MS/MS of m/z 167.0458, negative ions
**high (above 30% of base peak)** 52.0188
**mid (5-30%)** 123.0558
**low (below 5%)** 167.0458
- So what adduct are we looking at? [M-H]-
- From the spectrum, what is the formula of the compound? C7H8N2O3
- Structure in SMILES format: CCn1nc(C(=O)O)ccc1=O
- Instrument: Orbitrap ID-X
- Energy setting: NCE 20%
